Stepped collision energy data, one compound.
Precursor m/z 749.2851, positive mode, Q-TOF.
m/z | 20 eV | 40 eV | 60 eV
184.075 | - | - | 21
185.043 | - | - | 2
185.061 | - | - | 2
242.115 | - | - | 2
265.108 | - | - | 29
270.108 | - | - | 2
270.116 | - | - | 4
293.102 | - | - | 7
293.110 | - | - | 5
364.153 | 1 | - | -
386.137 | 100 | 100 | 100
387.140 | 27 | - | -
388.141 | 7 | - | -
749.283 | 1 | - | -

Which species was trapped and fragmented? [2M+Na]+
Molecular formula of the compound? C22H21NO4
Best-matching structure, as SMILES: COc1ccc2c(c1)CCCN2C(=O)c1occc1COc1ccccc1
What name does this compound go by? 6-methoxy-1-[3-(phenoxymethyl)furan-2-carbonyl]-1,2,3,4-tetrahydroquinoline
